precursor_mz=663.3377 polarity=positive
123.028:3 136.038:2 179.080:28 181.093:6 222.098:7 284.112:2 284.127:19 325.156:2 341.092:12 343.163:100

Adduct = [2M+Na]+
Formula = C17H24N2O4
Precursor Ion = C34H48N4NaO8+
Fragments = 343.163 C17H24N2NaO4+; 284.127 C15H19NNaO3+; 179.080 C7H12N2NaO2+
Name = 2-{1-[2-(4-ethylphenoxy)acetyl]-3-hydroxypiperidin-3-yl}acetamide
Smiles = CCc1ccc(OCC(=O)N2CCCC(O)(CC(N)=O)C2)cc1
Instrument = Bruker timsTOF Pro 2
Collision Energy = 60 eV
Ccs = 248.6
